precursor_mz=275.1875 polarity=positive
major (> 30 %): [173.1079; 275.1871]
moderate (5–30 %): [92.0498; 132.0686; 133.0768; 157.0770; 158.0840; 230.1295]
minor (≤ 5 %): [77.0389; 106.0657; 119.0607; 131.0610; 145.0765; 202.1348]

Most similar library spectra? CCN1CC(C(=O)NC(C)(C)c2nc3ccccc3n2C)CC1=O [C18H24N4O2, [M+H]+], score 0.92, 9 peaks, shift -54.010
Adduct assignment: [M+H]+
What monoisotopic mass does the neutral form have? 274.1794
Neutral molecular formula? C15H22N4O
Q: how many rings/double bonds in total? 7
Report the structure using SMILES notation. CN(C)CC(=O)NC(C)(C)c1nc2ccccc2n1C
Which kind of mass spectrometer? Bruker timsTOF Pro 2
CE: 20/40/60 eV combined
CCS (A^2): 166.5
